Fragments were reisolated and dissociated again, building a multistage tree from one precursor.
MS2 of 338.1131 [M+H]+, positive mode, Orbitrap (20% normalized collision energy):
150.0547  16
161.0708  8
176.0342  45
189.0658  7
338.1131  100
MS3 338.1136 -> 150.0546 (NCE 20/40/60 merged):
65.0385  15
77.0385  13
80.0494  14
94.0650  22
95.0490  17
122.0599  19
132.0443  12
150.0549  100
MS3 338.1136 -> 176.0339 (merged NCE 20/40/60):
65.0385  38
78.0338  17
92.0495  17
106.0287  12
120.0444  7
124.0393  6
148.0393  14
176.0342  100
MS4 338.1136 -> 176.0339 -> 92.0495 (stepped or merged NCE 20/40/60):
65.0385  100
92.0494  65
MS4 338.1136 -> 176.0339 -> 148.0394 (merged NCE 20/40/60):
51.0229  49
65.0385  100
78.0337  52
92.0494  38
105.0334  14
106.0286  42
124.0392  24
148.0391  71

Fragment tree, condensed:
C18H16N3O4+ -(C10H8N2O2)-> C8H8NO2+
C18H16N3O4+ -(C9H10N2O)-> C9H6NO3+ -(C3O3)-> C6H6N+
C18H16N3O4+ -(C9H10N2O)-> C9H6NO3+ -(CO)-> C8H6NO2+
{"formula": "C18H15N3O4", "smiles": "O=C1CCc2cc(NC(=O)c3ccc4c(c3)OCC(=O)N4)ccc2N1"}
